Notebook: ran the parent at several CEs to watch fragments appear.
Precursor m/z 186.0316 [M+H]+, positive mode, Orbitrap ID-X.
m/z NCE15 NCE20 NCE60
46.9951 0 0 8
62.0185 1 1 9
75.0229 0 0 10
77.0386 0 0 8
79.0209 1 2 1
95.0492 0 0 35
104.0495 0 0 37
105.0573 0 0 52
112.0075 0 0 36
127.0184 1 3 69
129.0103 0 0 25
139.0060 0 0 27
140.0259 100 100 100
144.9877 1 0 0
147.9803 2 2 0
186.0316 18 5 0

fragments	140.0259 C7H7ClN+; 127.0184 C6H6ClN+; 112.0075 C6H5Cl+; 105.0573 C7H7N+; 104.0495 C7H6N+; 75.0229 C6H3+
formula	C8H8ClNO2
smiles	O=C(O)CNc1ccc(Cl)cc1
